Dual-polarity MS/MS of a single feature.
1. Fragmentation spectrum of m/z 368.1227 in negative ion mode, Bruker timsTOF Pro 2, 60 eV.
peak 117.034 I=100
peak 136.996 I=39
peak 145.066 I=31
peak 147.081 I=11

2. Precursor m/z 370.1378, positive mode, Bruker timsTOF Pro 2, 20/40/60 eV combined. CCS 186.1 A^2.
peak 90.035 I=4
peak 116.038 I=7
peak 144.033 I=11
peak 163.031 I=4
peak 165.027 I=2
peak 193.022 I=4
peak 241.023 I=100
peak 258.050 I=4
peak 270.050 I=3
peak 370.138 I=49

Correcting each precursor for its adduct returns 369.1300 from 368.1227 as [M-H]-; 369.1305 from 370.1378 as [M+H]+.
FORMULA: C17H18F3N3O3
FRAGMENTS: from the [M-H]- precursor, 145.066 C10H9O-; 136.996 C3F3N2O-; 117.034 C8H5O-
SMILES: CC1(CNC(=O)c2cccc(-c3noc(C(F)(F)F)n3)c2)CCOCC1
